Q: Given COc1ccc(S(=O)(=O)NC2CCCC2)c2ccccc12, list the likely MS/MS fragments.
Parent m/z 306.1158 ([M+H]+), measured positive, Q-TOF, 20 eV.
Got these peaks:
strong (>30%): 221.028 173.061 157.066
medium (5-30%): 223.026
CCS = 167.3
